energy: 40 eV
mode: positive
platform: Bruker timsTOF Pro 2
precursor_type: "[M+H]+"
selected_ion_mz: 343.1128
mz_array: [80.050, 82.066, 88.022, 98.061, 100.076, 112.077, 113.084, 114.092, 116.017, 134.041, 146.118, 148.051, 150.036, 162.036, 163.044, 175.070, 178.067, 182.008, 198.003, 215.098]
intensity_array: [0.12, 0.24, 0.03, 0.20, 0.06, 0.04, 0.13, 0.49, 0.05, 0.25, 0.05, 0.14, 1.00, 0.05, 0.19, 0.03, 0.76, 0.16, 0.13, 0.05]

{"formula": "C15H19FN2O4S", "name": "4-fluoro-3-{[(2S,4S)-4-methoxy-2-(methoxymethyl)pyrrolidin-1-yl]sulfonyl}-1H-indole", "smiles": "COCC1CC(OC)CN1S(=O)(=O)c1c[nH]c2cccc(F)c12"}
